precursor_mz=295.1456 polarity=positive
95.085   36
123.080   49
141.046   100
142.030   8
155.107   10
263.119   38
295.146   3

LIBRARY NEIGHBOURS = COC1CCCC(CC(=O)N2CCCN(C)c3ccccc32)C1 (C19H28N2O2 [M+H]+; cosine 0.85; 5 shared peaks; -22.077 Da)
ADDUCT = [M+H]+
FORMULA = C15H19FN2O3
GROUPS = ester; amide; methoxy; pyridine; aryl fluoride
SMILES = C(=O)(NC1(C)CCCCC1C(=O)OC)c1ccc(F)cn1
INSTRUMENT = Orbitrap ID-X
COLLISION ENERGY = 20% (normalized)
